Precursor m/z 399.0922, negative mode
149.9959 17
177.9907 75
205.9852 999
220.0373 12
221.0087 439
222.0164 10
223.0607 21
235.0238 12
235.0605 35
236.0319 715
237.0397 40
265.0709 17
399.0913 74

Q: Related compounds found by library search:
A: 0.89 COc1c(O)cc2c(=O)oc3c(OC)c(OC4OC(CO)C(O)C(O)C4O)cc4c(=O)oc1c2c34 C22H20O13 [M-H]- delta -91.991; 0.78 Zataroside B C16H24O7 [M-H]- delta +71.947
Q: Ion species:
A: [M-H]-
Q: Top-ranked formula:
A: C17H20O11
Q: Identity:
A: 5-Hydroxyisofraxidin 7-beta-D-Glucoside
Q: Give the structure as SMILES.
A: COc1c(OC2OC(CO)C(O)C(O)C2O)c(OC)c2oc(=O)ccc2c1O
Q: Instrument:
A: Orbitrap ID-X
Q: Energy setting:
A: merged NCE 20/30/60
